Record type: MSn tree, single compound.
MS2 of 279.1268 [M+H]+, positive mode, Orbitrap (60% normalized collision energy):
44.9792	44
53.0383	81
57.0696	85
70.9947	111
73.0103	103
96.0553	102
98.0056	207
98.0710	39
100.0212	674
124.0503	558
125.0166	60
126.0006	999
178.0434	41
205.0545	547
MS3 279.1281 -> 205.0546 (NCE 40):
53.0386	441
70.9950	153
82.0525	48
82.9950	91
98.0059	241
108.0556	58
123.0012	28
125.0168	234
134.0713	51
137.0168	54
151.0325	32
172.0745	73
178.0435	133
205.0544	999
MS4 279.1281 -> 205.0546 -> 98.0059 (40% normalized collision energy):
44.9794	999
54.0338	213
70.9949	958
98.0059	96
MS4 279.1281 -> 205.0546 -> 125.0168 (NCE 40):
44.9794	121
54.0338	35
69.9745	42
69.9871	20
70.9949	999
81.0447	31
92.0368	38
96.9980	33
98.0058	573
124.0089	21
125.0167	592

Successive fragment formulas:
C13H19N4OS+ -(C4H10O)-> C9H9N4S+ -(C5H5N3)-> C4H4NS+
C13H19N4OS+ -(C4H10O)-> C9H9N4S+ -(C4H4N2)-> C5H5N2S+
Molecular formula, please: C13H18N4OS. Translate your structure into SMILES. CCC(C)n1nc(NC(=O)c2scnc2C)cc1C.
